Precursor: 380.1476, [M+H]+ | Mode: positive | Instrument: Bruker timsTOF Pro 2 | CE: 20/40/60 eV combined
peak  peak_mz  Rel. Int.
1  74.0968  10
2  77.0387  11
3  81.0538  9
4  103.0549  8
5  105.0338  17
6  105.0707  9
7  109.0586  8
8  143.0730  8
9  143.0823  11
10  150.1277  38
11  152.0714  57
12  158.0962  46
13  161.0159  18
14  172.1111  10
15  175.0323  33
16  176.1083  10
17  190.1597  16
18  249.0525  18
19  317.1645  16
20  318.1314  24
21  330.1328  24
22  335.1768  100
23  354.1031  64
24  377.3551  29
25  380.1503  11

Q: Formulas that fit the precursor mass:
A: C15H24ClF2N5S (-1.5 ppm), C20H20F3NO3 (+2.1 ppm), C12H28Cl2FN5OS (+7.3 ppm), C13H28Cl2FN3O4 (-9.9 ppm); 103 CHNOPSFCl formulas within 10 ppm
Q: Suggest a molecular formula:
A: C20H20F3NO3
Q: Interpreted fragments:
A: 172.1111 C12H14N+, 158.0962 C11H12N+, 150.1277 C10H16N+, 143.0730 C10H9N+, 105.0338 C7H5O+, 77.0387 C6H5+, 74.0968 C4H12N+
Q: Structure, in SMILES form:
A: O=C(NC1(c2cccc(C(F)(F)F)c2)CCOCC1)c1occ2c1CCC2
